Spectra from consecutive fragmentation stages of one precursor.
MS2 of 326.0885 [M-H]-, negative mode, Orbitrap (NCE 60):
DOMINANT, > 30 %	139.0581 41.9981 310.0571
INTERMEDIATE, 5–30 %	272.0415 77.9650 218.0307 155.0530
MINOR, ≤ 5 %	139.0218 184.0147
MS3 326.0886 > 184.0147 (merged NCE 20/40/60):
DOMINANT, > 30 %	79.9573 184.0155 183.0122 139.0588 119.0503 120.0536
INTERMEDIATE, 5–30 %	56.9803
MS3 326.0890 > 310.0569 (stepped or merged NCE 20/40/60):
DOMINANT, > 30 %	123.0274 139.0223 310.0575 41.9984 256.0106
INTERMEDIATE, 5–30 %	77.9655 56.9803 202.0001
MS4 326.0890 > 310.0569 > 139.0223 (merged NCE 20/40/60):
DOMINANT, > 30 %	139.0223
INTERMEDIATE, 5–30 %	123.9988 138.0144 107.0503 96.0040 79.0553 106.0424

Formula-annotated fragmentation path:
C15H20NO3S2- -(CH4)-> C14H16NO3S2-
- Composition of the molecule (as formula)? C15H21NO3S2
- Assigned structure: CC(C)(C)c1ccc(S(=O)(=O)NC(=O)C2CC=CCC2)s1
